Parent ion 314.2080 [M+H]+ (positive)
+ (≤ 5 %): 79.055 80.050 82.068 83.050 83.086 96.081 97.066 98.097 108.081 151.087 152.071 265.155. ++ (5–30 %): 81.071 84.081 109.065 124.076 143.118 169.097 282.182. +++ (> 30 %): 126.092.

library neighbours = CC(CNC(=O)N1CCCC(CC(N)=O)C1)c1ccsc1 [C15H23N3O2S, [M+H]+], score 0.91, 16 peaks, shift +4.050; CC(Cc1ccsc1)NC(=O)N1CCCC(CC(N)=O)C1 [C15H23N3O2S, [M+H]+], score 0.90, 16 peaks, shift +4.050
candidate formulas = C15H27N3O4 (+1.8 ppm), C18H26F3N (-3.2 ppm), C15H27F4NO (-6.9 ppm); 15 CHNOPSFCl formulas within 10 ppm
formula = C15H27N3O4
fragments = 169.097 C8H13N2O2+; 126.092 C7H12NO+; 124.076 C7H10NO+
smiles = COCC(NC(=O)N1CCCC(CC(N)=O)C1)C1CCCO1
instrument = Bruker timsTOF Pro 2
collision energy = 40 eV
ccs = 170.8
